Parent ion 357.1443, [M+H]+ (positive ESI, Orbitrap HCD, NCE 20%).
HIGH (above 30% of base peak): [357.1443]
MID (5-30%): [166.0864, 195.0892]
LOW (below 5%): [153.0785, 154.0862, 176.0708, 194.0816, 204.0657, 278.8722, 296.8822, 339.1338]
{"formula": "C19H20N2O5", "rdbe": "11", "groups": "amide, lactam, methoxy, benzene ring", "smiles": "c1(OCC(=O)Nc2ccc(OC)cc2OC)cccc2c1CCNC2=O"}
